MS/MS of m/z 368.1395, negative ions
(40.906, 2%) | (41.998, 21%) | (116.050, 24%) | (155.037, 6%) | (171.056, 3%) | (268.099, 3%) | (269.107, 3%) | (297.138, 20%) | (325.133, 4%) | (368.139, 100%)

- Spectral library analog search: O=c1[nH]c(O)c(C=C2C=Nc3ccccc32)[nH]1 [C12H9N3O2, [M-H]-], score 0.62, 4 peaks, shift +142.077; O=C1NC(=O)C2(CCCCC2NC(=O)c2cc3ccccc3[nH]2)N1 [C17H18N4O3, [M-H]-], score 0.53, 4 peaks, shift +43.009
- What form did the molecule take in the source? [M-H]-
- Exact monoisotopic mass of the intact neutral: 369.1477
- Formulas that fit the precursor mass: C20H23ClF3N (-0.9 ppm), C15H20F5N3O2 (-2.1 ppm), C23H19N3O2 (-2.6 ppm), C10H18F3N9O3 (-4.6 ppm), C19H15N9 (+4.7 ppm); 36 CHNOPSFCl formulas within 5 ppm
- What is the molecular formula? C23H19N3O2
- Calculated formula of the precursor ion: C23H18N3O2-
- Peak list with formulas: 325.133 C22H17N2O-, 297.138 C21H17N2-, 155.037 C10H5NO-, 116.050 C8H6N-, 41.998 CNO-
- Which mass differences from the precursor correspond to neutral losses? CHNO (isocyanic acid) to 325.133
- Characteristic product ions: 41.998 = cyanate
- Compound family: Indoles
- What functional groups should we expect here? imide; benzene ring; indole
- Name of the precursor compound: Tivantinib
- Proposed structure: O=C1NC(=O)C(c2cn3c4c(cccc24)CCC3)C1c1c[nH]c2ccccc12
- Instrument: Orbitrap ID-X, MSn scans merged into one pseudo-MS2
- Collision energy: NCE 20/40/45/60 merged
